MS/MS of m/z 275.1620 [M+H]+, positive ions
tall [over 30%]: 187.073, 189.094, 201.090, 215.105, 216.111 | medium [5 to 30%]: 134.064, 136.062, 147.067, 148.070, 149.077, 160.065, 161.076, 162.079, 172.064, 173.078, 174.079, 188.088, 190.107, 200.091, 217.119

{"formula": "C13H18N6O", "precursor_ion": "C13H19N6O+", "fragments": "215.105 C10H11N6+; 201.090 C9H9N6+; 187.073 C8H7N6+", "name": "4-(2-methyl-1,4-oxazepan-4-yl)-6-(1H-pyrazol-1-yl)pyrimidin-5-amine", "smiles": "CC1CN(c2ncnc(-n3cccn3)c2N)CCCO1", "instrument": "Bruker timsTOF Pro 2", "collision_energy": "40 eV", "ccs": "160.6"}
